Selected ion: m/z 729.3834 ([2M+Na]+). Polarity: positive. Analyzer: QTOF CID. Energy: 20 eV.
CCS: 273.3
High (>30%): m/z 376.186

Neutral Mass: 353.1964
Formula: C18H23N7O
Precursor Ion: C36H46N14NaO2+
Rdbe: 11
